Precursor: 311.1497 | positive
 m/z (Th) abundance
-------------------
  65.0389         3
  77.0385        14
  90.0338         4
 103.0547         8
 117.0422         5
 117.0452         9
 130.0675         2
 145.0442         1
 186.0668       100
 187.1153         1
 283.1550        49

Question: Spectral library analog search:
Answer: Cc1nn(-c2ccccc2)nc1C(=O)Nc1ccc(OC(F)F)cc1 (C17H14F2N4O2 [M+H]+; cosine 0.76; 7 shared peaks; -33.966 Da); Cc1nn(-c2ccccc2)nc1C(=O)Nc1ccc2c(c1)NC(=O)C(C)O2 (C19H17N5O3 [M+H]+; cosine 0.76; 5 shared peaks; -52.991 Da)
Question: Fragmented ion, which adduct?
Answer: [M+H-CH3OH]+
Question: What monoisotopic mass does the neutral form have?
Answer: 342.1692
Question: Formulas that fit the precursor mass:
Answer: C18H22N4O3 (-1.6 ppm), C10H24ClFN8O2 (-2.5 ppm), C15H28F2O4S (+2.9 ppm), C11H22N10OS (-3.6 ppm), C15H32Cl2N2S (+6.8 ppm); 49 CHNOPSFCl formulas within 10 ppm
Question: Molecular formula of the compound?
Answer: C18H22N4O3
Question: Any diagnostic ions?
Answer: 77.0385 = phenyl
Question: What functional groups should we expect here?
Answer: ester; amide; methoxy; benzene ring
Question: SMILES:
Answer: COC(=O)C1(NC(=O)c2nn(-c3ccccc3)nc2C)CCCCC1
Question: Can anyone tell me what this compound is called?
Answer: methyl 1-(5-methyl-2-phenyl-2H-1,2,3-triazole-4-amido)cyclohexane-1-carboxylate
Question: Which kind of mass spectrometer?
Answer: Bruker timsTOF Pro 2
Question: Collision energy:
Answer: 20/40/60 eV combined
Question: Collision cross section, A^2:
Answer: 176.7
